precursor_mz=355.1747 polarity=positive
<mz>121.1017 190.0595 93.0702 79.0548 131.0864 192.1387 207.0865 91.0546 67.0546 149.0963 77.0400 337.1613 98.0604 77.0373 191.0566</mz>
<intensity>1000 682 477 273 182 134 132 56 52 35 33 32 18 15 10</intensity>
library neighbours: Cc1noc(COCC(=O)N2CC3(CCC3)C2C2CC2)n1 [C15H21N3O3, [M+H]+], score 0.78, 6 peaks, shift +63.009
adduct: [M+H-NH3]+
candidate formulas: C17H24F3N5O (+1.8 ppm), C13H26N9O2P (-2.0 ppm), C16H29ClF3N3O (-3.1 ppm), C12H27F2N7O2S (+6.7 ppm); 49 CHNOPSFCl formulas within 10 ppm
formula: C17H24F3N5O
precursor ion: C17H22F3N4O+
fragments: 192.1387 C12H18NO+, 190.0595 C7H7F3N3+, 121.1017 C9H13+, 93.0702 C7H9+, 79.0548 C6H7+
smiles: NC1C2CCCC1CC(C(=O)NCCNc1nccc(C(F)(F)F)n1)C2
instrument: Bruker timsTOF Pro 2
collision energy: 40 eV
ccs: 185.7
